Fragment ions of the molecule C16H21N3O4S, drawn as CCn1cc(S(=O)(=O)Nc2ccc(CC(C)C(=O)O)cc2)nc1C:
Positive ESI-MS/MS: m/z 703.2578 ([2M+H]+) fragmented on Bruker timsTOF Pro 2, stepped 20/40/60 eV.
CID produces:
106.0642:5[C7H8N+] 106.0671:3 111.0920:5[C6H11N2+] 191.0479:3 352.1326:100[C16H22N3O4S+]
CCS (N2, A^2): 246.9
